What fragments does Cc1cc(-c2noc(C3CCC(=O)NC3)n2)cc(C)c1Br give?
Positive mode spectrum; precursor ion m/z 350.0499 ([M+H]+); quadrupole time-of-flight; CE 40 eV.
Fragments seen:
{98.061, 100},{70.066, 37},{225.002, 23},{182.982, 7},{214.112, 7},{104.062, 5}
CCS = 183.9
